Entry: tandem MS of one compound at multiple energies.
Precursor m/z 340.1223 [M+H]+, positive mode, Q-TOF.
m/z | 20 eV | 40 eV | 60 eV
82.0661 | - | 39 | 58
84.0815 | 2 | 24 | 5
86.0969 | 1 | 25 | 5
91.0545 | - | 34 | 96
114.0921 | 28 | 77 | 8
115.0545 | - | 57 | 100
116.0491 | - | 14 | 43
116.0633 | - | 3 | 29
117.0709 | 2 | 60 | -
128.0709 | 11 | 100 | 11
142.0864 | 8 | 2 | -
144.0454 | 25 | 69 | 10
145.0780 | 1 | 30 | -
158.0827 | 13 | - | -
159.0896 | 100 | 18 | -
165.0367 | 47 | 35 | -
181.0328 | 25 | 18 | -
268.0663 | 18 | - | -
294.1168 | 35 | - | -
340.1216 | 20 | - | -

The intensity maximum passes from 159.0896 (C7H13NO3+) at low energy to 115.0545 (C9H7+) at high energy.
- Exercise: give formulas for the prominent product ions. 294.1168 C15H20NO3S+, 268.0663 C12H14NO4S+, 181.0328 C9H9O2S+, 165.0367 C9H9OS+, 159.0896 C7H13NO3+, 158.0827 C7H12NO3+, 128.0709 C6H10NO2+, 117.0709 C9H9+
- Molecular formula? C16H21NO5S
- Structural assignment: CC1(C)CN(S(=O)(=O)c2ccc(C3CC3)cc2)C(C(=O)O)CO1
- Substance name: 4-(4-cyclopropylbenzenesulfonyl)-6,6-dimethylmorpholine-3-carboxylic acid
